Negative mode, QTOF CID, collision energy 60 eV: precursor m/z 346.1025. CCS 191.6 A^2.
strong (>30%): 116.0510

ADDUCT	[M-H]-
CANDIDATE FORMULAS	C14H16F3N3O4 (+1.4 ppm), C20H17N3OS (+1.6 ppm), C19H22ClNOS (-3.7 ppm), C9H19F2N5O5S (+6.6 ppm); 80 CHNOPSFCl formulas within 10 ppm
FORMULA	C20H17N3OS
PRECURSOR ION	C20H16N3OS-
GROUPS	amide, nitrile, benzene ring, thiazole
SMILES	c1cc(C#N)ccc1CC(=O)NC(C)c1nc(-c2ccccc2)cs1
